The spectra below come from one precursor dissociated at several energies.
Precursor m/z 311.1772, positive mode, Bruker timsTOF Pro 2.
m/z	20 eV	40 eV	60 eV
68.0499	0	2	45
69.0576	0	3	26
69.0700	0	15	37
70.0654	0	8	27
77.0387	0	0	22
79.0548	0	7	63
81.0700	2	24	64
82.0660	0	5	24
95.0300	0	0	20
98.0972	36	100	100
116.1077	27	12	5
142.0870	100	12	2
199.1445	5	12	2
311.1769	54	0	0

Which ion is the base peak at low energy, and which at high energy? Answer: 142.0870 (C7H12NO2+) and 98.0972 (C6H12N+), respectively.
1. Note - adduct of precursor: [M+H]+
2. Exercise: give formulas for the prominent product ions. 199.1445 C10H19N2O2+, 142.0870 C7H12NO2+, 116.1077 C6H14NO+, 98.0972 C6H12N+, 95.0300 C6H4F+, 82.0660 C5H8N+, 81.0700 C6H9+, 79.0548 C6H7+
3. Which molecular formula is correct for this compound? C16H23FN2O3
4. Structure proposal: CC(COc1ccc(F)cc1)NC(=O)N1CCC(C(C)O)C1
